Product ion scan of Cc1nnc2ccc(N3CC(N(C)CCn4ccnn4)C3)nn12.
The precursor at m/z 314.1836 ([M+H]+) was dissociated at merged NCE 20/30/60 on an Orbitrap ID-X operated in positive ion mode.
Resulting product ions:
# intense (over 30%)
162.077 [C7H8N5+],314.184 [C14H20N9+]
# moderate (5 to 30%)
97.076 [C5H9N2+],135.066 [C6H7N4+],188.093 [C9H10N5+],245.151 [C12H17N6+]
# faint (up to 5%)
42.034 [C2H4N+],66.034 [C4H4N+],68.049 [C4H6N+],70.065 [C4H8N+],82.065 [C5H8N+],84.081 [C5H10N+],96.081 [C6H10N+],119.060,134.059 [C6H6N4+],136.087 [C7H10N3+],150.077 [C6H8N5+],160.062 [C7H6N5+],176.093 [C8H10N5+]
